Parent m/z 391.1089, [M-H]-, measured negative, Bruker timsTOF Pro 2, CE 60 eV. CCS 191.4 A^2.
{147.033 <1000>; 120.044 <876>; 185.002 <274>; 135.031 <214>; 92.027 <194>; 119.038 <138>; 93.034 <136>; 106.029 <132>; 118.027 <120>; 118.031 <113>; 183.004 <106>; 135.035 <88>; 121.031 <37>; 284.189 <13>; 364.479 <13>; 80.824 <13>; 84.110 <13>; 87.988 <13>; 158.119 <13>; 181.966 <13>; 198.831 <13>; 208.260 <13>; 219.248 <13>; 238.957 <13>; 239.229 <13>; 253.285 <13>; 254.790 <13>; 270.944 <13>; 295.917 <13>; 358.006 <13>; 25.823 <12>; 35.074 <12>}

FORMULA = C17H20N4O5S
FRAGMENTS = 185.002 C6H5N2O3S-; 120.044 C7H6NO-; 93.034 C6H5O-
RDBE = 10
GROUPS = lactam; sulfonamide; benzene ring; pyrazole
SMILES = Cn1cc(C2OCCCC2NS(=O)(=O)c2ccc3c(c2)NC(=O)CO3)cn1
NAME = N-[(2R,3S)-2-(1-methyl-1H-pyrazol-4-yl)oxan-3-yl]-3-oxo-3,4-dihydro-2H-1,4-benzoxazine-6-sulfonamide
